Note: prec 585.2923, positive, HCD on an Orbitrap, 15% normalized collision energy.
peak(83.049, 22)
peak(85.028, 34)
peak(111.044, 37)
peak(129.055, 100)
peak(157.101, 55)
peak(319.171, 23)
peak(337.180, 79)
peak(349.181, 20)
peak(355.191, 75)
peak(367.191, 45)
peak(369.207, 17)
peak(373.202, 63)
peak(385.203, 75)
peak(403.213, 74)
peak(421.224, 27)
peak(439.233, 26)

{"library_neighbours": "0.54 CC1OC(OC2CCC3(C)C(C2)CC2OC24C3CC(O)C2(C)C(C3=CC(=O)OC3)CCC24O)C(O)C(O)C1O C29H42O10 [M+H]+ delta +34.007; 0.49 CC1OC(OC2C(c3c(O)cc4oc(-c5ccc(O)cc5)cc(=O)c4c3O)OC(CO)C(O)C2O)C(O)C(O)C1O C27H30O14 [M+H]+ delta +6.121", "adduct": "[M+H]+", "candidate_formulas": "C31H39ClF2N6O (+1.4 ppm), C18H40F4N10O5S (+1.8 ppm), C29H44O12 (+3.0 ppm); 218 CHNOPSFCl formulas within 5 ppm", "formula": "C29H44O12", "fragments": "403.213 C23H31O6+, 385.203 C23H29O5+, 373.202 C22H29O5+, 367.191 C23H27O4+, 355.191 C22H27O4+, 157.101 C12H13+, 129.055 C6H9O3+, 111.044 C6H7O2+", "class": "Lipids and lipid-like molecules > Steroids and steroid derivatives > Steroid lactones", "np_class": "Terpenoids / Steroids / Cardenolides", "smiles": "CC1OC(OC2CC(O)C3(CO)C4C(O)CC5(C)C(C6=CC(=O)OC6)CCC5(O)C4CCC3(O)C2)C(O)C(O)C1O", "name": "ouabain"}
